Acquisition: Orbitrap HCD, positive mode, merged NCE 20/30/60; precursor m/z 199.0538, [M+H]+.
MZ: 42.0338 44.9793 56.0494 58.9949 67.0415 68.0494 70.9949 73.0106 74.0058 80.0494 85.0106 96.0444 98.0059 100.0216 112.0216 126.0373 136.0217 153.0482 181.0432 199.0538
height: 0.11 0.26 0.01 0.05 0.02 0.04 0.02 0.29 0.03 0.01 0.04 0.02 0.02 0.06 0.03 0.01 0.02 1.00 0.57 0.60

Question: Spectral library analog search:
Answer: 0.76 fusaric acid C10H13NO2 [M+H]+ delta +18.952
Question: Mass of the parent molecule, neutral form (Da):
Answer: 198.0463
Question: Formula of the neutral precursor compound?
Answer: C8H10N2O2S
Question: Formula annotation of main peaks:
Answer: 181.0432 C8H9N2OS+, 153.0482 C7H9N2S+, 100.0216 C4H6NS+, 42.0338 C2H4N+
Question: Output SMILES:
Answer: Cc1nsc(NC2CC2)c1C(=O)O
